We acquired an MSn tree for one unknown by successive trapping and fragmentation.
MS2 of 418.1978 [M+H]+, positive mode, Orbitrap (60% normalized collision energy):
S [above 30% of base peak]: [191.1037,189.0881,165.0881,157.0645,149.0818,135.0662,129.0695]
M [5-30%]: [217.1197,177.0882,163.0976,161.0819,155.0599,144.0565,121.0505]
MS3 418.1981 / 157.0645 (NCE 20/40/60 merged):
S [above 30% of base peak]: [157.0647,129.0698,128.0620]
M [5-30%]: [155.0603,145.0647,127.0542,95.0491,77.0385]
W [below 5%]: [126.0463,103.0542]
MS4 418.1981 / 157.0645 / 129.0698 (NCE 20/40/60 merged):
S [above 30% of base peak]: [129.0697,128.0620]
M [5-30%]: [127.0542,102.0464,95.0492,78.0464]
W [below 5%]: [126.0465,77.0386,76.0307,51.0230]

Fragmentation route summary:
C22H24N7O2+, minus C11H15N7O gives C11H9O+, minus CO gives C10H9+
{"formula": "C22H23N7O2", "smiles": "CCn1nnc2c(N3CCN(C(=O)COc4ccc5ccccc5c4)CC3)ncnc21"}
